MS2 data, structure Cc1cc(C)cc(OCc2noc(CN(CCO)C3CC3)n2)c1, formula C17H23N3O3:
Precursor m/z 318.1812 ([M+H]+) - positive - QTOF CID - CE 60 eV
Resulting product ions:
70.0656; 6 C4H8N+
77.0388; 6 C6H5+
79.0549; 3 C6H7+
91.0543; 6 C7H7+
103.0548; 4 C8H7+
105.0702; 5 C8H9+
114.0921; 100 C6H12NO+
145.0774; 4 C9H9N2+
Collision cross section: 171.6
